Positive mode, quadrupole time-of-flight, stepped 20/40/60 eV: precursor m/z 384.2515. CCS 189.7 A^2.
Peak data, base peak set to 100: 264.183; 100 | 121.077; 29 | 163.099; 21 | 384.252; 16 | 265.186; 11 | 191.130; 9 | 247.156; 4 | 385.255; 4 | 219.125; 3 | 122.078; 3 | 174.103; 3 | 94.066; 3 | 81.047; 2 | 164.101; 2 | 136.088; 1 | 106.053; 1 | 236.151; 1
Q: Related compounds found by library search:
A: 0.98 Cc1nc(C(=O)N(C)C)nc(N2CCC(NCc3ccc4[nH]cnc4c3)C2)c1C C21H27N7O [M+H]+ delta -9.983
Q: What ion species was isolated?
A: [M+H]+
Q: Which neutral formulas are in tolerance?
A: C17H30FN7O2 (-0.7 ppm), C20H29N7O (+2.3 ppm), C16H34FN3O6 (+2.8 ppm); 35 CHNOPSFCl formulas within 10 ppm
Q: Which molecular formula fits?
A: C20H29N7O
Q: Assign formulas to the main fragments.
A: 264.183 C13H22N5O+; 247.156 C13H19N4O+; 191.130 C10H15N4+; 163.099 C8H11N4+; 121.077 C7H9N2+
Q: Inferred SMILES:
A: c1cc2n(n1)CCCC2NC1CCN(c2nc(C(=O)N(C)C)nc(C)c2C)C1
